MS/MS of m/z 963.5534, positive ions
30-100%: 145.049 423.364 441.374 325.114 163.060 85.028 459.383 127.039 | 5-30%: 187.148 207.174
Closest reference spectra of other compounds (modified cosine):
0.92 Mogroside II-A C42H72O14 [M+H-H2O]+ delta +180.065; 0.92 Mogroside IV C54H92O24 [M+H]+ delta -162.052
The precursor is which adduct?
[M+H]+
Q: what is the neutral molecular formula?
C48H82O19
Assign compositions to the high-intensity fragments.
325.114 C12H21O10+; 163.060 C6H11O5+; 145.049 C6H9O4+; 127.039 C6H7O3+; 85.028 C4H5O2+
Compound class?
Steroids and steroid derivatives / Steroidal glycosides
Identify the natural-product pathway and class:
Terpenoids > Triterpenoids > Cucurbitane triterpenoids
Functional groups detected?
alcohol; glycoside; steroid-type tetracycle
Chemical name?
Mogroside III
Structure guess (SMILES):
CC(CCC(OC1OC(COC2OC(CO)C(O)C(O)C2O)C(O)C(O)C1O)C(C)(C)O)C1CCC2(C)C3CC=C4C(CCC(OC5OC(CO)C(O)C(O)C5O)C4(C)C)C3(C)C(O)CC12C
Q: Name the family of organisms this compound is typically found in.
Cucurbitaceae
Instrument:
Orbitrap ID-X
Collision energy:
NCE 15
